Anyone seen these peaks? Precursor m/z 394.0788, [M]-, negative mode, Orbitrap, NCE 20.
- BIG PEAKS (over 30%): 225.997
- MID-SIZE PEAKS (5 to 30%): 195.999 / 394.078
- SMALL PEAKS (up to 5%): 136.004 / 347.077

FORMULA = C18H12N5O6
CLASS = Benzenoids > Benzene and substituted derivatives > Nitrobenzenes
NAME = 1,1-Diphenyl-2-picrylhydrazyl
SMILES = c1ccc(N([N]c2c([N+](=O)[O-])cc([N+](=O)[O-])cc2[N+](=O)[O-])c2ccccc2)cc1
